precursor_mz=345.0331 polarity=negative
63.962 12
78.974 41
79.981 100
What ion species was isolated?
[M-H]-
What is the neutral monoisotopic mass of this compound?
346.0406
Formula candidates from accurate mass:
C11H14N4O5S2 (-0.5 ppm), C8H16Cl2N6O3S (+6.4 ppm), C10H11ClN6O6 (-7.2 ppm), C13H16FN2O2PS2 (+8.4 ppm), C10H6F4N8S (+9.1 ppm); 138 CHNOPSFCl formulas within 10 ppm
Formula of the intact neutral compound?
C11H14N4O5S2
Fragment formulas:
79.981 H2NO2S-, 78.974 HNO2S-, 63.962 O2S-
Can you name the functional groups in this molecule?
amide; sulfone; sulfonamide; pyridine; imidazole
Propose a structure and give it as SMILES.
C(CS(N)(=O)=O)NC(=O)c1nc(S(C)(=O)=O)n2ccccc12
Which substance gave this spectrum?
3-methanesulfonyl-N-(2-sulfamoylethyl)imidazo[1,5-a]pyridine-1-carboxamide
Instrument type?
Bruker timsTOF Pro 2
CE:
60 eV
CCS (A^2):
178.6
